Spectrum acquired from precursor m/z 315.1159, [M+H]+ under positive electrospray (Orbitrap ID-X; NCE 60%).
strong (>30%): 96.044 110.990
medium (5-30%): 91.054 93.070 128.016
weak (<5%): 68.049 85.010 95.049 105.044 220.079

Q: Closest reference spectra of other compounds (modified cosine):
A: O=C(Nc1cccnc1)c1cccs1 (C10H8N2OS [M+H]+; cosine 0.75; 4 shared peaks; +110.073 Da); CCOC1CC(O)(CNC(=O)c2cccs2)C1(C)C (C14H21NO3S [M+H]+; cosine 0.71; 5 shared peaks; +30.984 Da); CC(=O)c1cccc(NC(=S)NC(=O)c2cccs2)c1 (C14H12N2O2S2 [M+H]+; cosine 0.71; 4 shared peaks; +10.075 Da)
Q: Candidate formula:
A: C17H18N2O2S
Q: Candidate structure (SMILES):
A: O=C(c1ccsc1)N1C2CCC1CC(Oc1cccnc1)C2
